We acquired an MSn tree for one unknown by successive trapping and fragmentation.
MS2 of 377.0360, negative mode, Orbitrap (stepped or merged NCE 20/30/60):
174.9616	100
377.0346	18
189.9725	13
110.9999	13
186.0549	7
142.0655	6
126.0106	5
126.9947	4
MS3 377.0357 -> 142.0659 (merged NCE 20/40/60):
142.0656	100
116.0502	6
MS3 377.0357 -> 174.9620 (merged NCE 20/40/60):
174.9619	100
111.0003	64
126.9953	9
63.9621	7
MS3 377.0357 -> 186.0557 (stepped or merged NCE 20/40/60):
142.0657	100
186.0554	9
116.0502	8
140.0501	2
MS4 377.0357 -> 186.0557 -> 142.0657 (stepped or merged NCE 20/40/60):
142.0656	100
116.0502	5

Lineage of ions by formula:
C17H14ClN2O4S- -(C7H6ClNO4S)-> C10H8N-
C17H14ClN2O4S- -(C11H10N2O2)-> C6H4ClO2S-
C17H14ClN2O4S- -(C6H6ClNO2S)-> C11H8NO2- -(CO2)-> C10H8N-
Anyone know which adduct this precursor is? [M-H]-. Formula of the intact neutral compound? C17H15ClN2O4S. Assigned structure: O=C(O)C(Cc1c[nH]c2ccccc12)NS(=O)(=O)c1ccc(Cl)cc1.
